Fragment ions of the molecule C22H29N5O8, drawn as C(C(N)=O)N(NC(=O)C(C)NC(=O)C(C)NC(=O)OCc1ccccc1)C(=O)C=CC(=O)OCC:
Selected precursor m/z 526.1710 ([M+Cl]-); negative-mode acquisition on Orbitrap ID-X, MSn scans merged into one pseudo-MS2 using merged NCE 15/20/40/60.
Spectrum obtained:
41.9983 (11, CNO-), 96.0088 (4, C4H2NO2-), 113.0354 (9, C4H5N2O2-), 141.0667 (8, C6H9N2O2-), 151.0146 (5, C6H3N2O3-), 184.0723 (5, C7H10N3O3-), 382.1350 (100, C15H20N5O7-), 490.1920 (33, C22H28N5O8-)
